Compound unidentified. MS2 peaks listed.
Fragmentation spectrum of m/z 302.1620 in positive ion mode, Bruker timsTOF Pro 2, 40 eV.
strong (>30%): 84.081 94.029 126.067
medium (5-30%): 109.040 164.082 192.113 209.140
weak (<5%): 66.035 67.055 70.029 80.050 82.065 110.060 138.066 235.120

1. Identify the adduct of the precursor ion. [M+H]+
2. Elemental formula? C15H19N5O2
3. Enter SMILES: COc1ccnc(NC2CCN(C(=O)c3ccc[nH]3)CC2)n1
